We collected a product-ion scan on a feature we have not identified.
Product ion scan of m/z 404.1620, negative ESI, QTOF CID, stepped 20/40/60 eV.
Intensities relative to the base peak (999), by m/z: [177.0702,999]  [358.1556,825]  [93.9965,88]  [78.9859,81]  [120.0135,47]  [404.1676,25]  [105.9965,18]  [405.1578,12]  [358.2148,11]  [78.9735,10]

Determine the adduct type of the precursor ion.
[M+HCOO]-
Neutral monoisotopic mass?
359.1627
Composition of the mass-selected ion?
C15H26N5O6S-
Which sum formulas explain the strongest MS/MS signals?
358.1556 C14H24N5O4S-, 177.0702 C6H13N2O2S-, 120.0135 C3H6NO2S-, 93.9965 CH4NO2S-, 78.9859 CH3O2S-
Fragment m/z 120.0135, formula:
C3H6NO2S-
So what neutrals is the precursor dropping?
CH2O2 (formic acid from the adduct) to 358.1556
Predicted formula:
C14H25N5O4S
Rings/DBs:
5
Groups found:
methoxy, sulfonamide, urea, pyrazole
Best-matching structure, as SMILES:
COCCn1cc(CNC(=O)N2CCCN(S(C)(=O)=O)CC2)cn1
